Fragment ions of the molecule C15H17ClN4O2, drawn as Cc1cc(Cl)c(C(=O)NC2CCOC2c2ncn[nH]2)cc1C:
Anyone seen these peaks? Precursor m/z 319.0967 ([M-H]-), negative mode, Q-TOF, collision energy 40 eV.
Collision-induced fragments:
LARGE (30-100%):
179.057
MEDIUM (5-30%):
106.041 108.057 135.068 149.047 257.114
SMALL (0-5%):
82.040 96.018 136.052 258.123
CCS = 176.9
